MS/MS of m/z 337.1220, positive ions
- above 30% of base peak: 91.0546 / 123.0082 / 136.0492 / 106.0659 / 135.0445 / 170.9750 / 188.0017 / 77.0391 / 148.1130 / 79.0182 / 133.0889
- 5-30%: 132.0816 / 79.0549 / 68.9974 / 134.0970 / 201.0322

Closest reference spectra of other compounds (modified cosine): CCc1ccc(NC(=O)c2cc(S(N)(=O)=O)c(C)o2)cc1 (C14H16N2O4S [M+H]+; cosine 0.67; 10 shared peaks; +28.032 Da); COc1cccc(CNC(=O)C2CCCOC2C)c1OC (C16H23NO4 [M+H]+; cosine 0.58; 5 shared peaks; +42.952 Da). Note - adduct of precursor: [M+H]+. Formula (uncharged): C16H20N2O4S. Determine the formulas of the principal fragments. 188.0017 C6H6NO4S+; 170.9750 C6H3O4S+; 106.0659 C7H8N+; 91.0546 C7H7+; 77.0391 C6H5+. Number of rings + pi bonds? 8. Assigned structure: Cc1oc(C(=O)N(C)c2cccc(C(C)C)c2)cc1S(N)(=O)=O. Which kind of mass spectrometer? Bruker timsTOF Pro 2. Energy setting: 60 eV. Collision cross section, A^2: 178.3.
